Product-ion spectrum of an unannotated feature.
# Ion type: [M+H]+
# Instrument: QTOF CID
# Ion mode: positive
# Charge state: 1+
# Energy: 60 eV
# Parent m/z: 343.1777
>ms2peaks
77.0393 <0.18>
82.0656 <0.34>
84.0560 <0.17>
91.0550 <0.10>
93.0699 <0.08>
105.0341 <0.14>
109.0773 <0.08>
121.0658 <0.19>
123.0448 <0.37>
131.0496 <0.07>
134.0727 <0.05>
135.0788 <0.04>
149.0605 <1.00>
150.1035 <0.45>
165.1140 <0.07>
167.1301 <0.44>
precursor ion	C18H23N4O3+
formula	C18H22N4O3
rdbe	10
smiles	Cn1cnnc1C1CCN(C(=O)Cc2ccc3c(c2)OCCO3)CC1
